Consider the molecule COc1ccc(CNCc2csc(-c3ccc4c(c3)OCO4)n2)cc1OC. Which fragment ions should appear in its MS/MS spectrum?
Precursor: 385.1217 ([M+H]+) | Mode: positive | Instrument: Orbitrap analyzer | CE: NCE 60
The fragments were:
90.046 2 C7H6+
91.054 6 C7H7+
107.049 16 C7H7O+
108.057 9 C7H8O+
135.044 5 C8H7O2+
136.052 4 C8H8O2+
151.075 100 C9H11O2+
